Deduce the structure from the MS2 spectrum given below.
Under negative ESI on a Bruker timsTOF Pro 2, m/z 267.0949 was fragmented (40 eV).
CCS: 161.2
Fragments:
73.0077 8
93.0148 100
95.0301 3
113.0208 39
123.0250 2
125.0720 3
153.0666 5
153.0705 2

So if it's [M-H]-, the molecule itself is 267.0949 + 1.0073 = 268.1022 Da.
23 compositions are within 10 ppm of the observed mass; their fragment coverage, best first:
C13H14F2N2O2 -0.6 ppm, 100%
C13H17FN2OS -8.9 ppm, 97%
C9H10F2N8 +9.4 ppm, 97%
m/z 153.0666 is explained by C13H14F2N2O2 as C7H9N2O2-; no subformula of C9H10F2N8 matches it.
The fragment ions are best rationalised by C13H14F2N2O2 (delta -0.6 ppm, RDBE 7).
Formulas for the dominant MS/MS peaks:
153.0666 C7H9N2O2-, loss of C6H4F2
125.0720 C6H9N2O-, loss of C7H4F2O
113.0208 C6H3F2-, loss of C7H10N2O2
93.0148 C6H2F-, loss of C7H11FN2O2
73.0077 C6H-, loss of C7H12F2N2O2
Substructures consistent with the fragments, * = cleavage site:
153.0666 *C(=O)NCC(=O)NCC1CC1
125.0720 *NCC(=O)NCC1CC1
113.0208 *c1ccc(F)cc1F
Conclusion: N-(cyclopropylmethyl)-2-[(2,4-difluorophenyl)formamido]acetamide, C13H14F2N2O2, O=C(CNC(=O)c1ccc(F)cc1F)NCC1CC1.
